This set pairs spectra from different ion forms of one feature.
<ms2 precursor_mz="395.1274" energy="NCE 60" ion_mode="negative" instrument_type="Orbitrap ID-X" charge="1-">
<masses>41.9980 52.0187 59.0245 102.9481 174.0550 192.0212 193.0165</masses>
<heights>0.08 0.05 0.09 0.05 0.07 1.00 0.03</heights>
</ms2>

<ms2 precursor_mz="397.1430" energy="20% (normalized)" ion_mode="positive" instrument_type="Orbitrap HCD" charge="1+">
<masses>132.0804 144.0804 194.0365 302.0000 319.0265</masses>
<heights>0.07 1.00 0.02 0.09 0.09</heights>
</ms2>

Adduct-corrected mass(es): 396.1347 from 395.1274 as [M-H]-, 396.1357 from 397.1430 as [M+H]+.
{"formula": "C21H21ClN4O2", "fragments": "from the [M-H]- precursor, 59.0245 CH3N2O-, 52.0187 C3H2N-, 41.9980 CNO-", "smiles": "Cc1cc2cc(CNC(=O)NC3CC(=O)N(c4ccc(Cl)cc4)C3)ccc2[nH]1"}
